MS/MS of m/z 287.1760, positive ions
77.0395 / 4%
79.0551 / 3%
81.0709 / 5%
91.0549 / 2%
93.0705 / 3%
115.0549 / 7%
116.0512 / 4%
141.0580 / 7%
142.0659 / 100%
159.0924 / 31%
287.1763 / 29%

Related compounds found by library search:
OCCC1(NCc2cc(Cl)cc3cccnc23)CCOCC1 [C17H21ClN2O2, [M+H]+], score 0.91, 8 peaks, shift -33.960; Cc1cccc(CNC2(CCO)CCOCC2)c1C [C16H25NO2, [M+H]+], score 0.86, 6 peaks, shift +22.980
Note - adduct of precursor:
[M+H]+
Proposed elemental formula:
C17H22N2O2
The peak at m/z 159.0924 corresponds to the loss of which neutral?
C7H12O2
Notes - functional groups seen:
alcohol, secondary amine, benzene ring, pyridine
Which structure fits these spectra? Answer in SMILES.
OCCC1(NCc2cccc3cccnc23)CCOCC1
Chemical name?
2-(4-{[(quinolin-8-yl)methyl]amino}oxan-4-yl)ethan-1-ol
MS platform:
Bruker timsTOF Pro 2
Which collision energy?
stepped 20/40/60 eV
CCS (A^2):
165.2
